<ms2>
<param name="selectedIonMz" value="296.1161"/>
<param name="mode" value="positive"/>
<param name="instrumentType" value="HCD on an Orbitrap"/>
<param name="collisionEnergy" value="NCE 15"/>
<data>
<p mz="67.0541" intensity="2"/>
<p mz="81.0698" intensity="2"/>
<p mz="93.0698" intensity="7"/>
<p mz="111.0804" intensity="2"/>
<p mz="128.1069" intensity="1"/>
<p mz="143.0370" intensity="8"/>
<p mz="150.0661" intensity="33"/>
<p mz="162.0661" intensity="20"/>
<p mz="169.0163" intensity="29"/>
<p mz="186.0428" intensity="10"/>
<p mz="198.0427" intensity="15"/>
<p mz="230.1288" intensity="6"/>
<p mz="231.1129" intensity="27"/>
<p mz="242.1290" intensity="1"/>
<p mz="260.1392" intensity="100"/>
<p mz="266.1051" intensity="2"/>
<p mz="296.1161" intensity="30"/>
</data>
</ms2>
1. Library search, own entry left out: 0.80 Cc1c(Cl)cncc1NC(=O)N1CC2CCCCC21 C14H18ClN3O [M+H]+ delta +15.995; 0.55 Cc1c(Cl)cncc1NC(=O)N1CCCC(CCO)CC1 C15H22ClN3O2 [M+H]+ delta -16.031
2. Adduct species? [M+H]+
3. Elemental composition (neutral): C14H18ClN3O2
4. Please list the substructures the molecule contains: urea; pyridine; aryl chloride
5. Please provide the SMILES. Cc1c(Cl)cncc1NC(=O)N1CCC12CCOCC2
